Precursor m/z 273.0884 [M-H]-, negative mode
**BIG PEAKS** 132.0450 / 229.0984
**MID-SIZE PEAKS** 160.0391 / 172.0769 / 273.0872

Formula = C14H14N2O4
Smiles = Cc1ccc2oc(C(=O)N3CCCC3C(=O)O)cc2n1
Name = (2R)-1-{5-methylfuro[3,2-b]pyridine-2-carbonyl}pyrrolidine-2-carboxylic acid
Instrument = Bruker timsTOF Pro 2
Collision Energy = 20 eV
Ccs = 175.6
